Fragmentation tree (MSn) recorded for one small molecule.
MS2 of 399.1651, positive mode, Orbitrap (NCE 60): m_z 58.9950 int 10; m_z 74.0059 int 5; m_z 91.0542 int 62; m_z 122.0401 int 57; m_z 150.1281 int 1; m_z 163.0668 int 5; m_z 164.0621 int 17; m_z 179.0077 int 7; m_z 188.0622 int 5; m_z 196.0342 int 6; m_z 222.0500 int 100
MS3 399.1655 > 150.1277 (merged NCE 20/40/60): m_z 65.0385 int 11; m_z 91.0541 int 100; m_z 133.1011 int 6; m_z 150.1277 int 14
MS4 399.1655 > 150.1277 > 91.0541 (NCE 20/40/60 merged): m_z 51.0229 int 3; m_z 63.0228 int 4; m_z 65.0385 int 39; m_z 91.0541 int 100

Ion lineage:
C21H24FN4OS+ -(C11H8FN3OS)-> C10H16N+ -(C3H9N)-> C7H7+
Q: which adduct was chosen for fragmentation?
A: [M+H]+
Q: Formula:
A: C21H23FN4OS
Q: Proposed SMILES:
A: CC(CCc1ccccc1)NC(=O)C(C)Sc1n[nH]c(-c2ccccc2F)n1
